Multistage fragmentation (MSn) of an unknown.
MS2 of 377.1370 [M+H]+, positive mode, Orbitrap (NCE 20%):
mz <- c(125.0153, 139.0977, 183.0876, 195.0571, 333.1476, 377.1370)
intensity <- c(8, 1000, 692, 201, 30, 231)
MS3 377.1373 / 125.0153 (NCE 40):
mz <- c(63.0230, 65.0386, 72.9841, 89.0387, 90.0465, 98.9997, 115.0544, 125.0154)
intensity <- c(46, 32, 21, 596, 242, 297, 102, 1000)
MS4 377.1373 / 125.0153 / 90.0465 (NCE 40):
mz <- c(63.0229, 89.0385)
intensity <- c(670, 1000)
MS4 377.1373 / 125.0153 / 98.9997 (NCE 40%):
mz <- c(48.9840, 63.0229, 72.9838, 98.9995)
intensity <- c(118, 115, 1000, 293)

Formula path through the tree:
C18H22ClN4O3+, minus C11H16N4O3 gives C7H6Cl+, minus Cl gives C7H6+
C18H22ClN4O3+, minus C11H16N4O3 gives C7H6Cl+, minus C2H2 gives C5H4Cl+
Assigned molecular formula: C18H21ClN4O3. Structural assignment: Cc1nnc2n1CC(C(=O)O)N(C(=O)CC(C)Cc1ccc(Cl)cc1)C2.
